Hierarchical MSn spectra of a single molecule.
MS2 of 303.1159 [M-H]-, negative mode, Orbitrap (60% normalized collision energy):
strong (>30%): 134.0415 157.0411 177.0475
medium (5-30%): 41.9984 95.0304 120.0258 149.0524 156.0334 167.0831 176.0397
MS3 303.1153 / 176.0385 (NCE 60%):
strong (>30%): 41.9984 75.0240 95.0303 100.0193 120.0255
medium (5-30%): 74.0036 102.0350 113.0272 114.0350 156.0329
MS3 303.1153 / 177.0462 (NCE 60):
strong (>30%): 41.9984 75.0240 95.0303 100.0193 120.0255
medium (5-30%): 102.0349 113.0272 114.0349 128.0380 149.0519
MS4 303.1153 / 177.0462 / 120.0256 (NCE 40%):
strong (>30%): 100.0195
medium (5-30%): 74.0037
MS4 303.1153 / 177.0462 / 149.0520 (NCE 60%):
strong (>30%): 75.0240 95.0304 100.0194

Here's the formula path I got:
C16H16FN2O3-, minus C4H12FO3 gives C12H4N2-
C16H16FN2O3-, minus C4H11FO3 gives C12H5N2-
1. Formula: C16H17FN2O3
2. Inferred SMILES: CC1CC(C(=O)Nc2nc(-c3ccccc3F)co2)CCO1
